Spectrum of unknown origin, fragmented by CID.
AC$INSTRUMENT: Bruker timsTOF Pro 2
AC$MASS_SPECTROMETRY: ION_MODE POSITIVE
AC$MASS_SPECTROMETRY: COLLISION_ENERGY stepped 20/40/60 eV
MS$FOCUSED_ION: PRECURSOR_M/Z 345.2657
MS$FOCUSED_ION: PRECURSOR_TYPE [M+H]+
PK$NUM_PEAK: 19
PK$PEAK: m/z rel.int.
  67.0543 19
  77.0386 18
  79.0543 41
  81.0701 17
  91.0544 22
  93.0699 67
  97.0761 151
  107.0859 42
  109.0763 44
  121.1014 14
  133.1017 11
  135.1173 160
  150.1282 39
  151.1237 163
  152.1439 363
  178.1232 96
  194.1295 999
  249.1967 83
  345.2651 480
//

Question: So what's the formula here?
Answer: C20H32N4O
Question: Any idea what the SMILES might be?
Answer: Cc1cc(C)n(CC(C)CNC(=O)N2CC3CC4CC(C3)CC2C4)n1
